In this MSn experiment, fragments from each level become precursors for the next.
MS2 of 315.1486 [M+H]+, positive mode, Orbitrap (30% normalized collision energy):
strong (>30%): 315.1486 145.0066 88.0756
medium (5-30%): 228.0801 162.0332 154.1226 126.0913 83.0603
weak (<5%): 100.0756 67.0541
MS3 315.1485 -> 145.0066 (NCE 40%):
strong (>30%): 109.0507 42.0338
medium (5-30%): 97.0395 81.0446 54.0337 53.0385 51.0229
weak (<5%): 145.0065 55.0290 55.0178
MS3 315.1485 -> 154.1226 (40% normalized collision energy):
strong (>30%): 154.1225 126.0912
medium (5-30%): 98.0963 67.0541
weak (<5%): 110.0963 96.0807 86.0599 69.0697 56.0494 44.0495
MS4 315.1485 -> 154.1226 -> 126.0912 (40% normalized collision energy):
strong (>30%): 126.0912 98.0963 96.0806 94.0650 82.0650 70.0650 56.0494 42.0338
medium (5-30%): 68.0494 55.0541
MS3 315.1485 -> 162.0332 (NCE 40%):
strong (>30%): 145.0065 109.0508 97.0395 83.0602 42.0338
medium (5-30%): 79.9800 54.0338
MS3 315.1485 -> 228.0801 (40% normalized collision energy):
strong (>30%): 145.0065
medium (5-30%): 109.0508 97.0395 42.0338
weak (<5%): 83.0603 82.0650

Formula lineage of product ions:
C13H23N4O3S+ -(C9H18N2O)-> C4H5N2O2S+
C13H23N4O3S+ -(C4H7N3O2S)-> C9H16NO+ -(C2H4)-> C7H12NO+
C13H23N4O3S+ -(C9H15NO)-> C4H8N3O2S+
C13H23N4O3S+ -(C4H9NO)-> C9H14N3O2S+
1. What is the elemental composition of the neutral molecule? C13H22N4O3S
2. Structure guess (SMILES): Cn1cc(S(=O)(=O)NCC2(N3CCOCC3)CCC2)cn1
